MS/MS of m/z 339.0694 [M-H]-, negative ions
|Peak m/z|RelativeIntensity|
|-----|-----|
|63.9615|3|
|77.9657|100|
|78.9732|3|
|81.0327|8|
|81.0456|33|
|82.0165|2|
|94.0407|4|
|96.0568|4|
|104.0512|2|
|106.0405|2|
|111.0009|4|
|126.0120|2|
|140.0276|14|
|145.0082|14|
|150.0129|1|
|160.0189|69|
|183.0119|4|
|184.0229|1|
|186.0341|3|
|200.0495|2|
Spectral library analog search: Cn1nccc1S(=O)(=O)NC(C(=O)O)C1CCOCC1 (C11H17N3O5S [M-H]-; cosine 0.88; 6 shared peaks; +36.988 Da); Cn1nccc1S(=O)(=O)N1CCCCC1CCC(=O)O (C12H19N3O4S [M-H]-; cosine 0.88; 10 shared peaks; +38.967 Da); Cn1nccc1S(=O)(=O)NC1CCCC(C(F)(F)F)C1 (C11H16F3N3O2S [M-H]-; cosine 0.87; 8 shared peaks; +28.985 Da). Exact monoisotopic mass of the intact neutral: 340.0761. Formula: C14H17ClN4O2S. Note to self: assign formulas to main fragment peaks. 160.0189 C4H6N3O2S-; 81.0456 C4H5N2-; 77.9657 NO2S-. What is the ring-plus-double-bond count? 8. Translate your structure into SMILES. Cn1nccc1S(=O)(=O)NC1CCN(c2ccc(Cl)cc2)C1. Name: N-[1-(4-chlorophenyl)pyrrolidin-3-yl]-1-methyl-1H-pyrazole-5-sulfonamide. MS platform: Bruker timsTOF Pro 2. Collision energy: 60 eV. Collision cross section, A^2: 178.1.
